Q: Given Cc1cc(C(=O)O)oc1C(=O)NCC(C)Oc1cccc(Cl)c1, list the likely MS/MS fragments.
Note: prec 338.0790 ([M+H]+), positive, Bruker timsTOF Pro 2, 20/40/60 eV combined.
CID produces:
109.029 (Intensität 9) C6H5O2+
153.019 (Intensität 100) C7H5O4+
210.077 (Intensität 49) C10H12NO4+
Collision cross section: 183.3
